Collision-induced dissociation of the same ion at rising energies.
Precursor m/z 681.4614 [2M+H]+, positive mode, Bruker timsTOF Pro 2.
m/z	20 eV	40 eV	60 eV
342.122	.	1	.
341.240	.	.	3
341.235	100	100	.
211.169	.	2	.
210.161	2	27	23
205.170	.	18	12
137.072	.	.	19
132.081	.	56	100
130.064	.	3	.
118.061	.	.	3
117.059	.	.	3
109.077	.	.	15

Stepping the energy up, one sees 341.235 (C20H29N4O+) lose its lead to 132.081 (C9H10N+).
{"fragments": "341.235 C20H29N4O+; 210.161 C11H20N3O+; 205.170 C13H21N2+; 137.072 C7H9N2O+; 132.081 C9H10N+; 109.077 C6H9N2+", "formula": "C20H28N4O", "smiles": "Cc1n[nH]c(C)c1CC(=O)N(CC(C)C)C1CCCc2cccnc21", "name": "2-(3,5-dimethyl-1H-pyrazol-4-yl)-N-(2-methylpropyl)-N-(5,6,7,8-tetrahydroquinolin-8-yl)acetamide"}
